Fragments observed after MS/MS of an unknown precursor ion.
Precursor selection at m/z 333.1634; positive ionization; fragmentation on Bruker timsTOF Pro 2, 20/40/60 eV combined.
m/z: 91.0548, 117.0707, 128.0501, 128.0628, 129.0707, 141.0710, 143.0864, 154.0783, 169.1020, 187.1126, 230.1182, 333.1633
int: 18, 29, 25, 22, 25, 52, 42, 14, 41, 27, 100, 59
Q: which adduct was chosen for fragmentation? [M+H]+. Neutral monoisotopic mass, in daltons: 332.1558. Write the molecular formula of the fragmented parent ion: C18H25N2O2S+. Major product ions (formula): 230.1182 C14H16NO2+, 143.0864 C11H11+, 141.0710 C11H9+. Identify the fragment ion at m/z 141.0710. C11H9+. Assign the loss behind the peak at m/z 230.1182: C4H9NS. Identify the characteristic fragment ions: 91.0548 = benzyl/tropylium. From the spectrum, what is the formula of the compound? C18H24N2O2S. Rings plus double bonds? 8. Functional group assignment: urea; thioether; benzene ring; pyrrolidine. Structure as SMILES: O=C(NC1CCSC1)N1CC(c2ccccc2)C2COCCC21.
